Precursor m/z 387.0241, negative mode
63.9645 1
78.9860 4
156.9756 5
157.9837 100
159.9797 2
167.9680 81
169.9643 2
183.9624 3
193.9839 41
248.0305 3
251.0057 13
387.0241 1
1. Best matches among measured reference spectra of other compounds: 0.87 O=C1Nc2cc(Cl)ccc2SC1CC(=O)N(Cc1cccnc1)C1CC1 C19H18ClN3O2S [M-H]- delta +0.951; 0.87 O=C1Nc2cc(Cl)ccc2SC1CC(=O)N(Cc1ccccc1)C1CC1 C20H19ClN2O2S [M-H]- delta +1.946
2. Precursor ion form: [M-H]-
3. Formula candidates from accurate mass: C17H8N8S2 (+0.1 ppm), C15H17ClN2O4S2 (-1.2 ppm), C13H18Cl2O9 (-3.6 ppm), C16H7ClF2N6O2 (+6.9 ppm), C21H9F5S (-8.1 ppm); 234 CHNOPSFCl formulas within 10 ppm
4. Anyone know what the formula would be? C15H17ClN2O4S2
5. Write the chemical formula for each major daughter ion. 251.0057 C11H8ClN2OS-; 248.0305 C13H11ClNS-; 193.9839 C9H5ClNS-; 183.9624 C7H3ClNOS-; 167.9680 C7H3ClNS-; 157.9837 C6H5ClNS-; 156.9756 C9HOS-; 78.9860 CH3O2S-
6. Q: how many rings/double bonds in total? 8
7. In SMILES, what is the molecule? CN(C(=O)CC1Sc2ccc(Cl)cc2NC1=O)C1CCS(=O)(=O)C1
8. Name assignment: 2-(6-chloro-3-oxo-3,4-dihydro-2H-1,4-benzothiazin-2-yl)-N-(1,1-dioxo-1lambda6-thiolan-3-yl)-N-methylacetamide
9. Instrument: Bruker timsTOF Pro 2
10. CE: 40 eV
11. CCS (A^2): 179.4
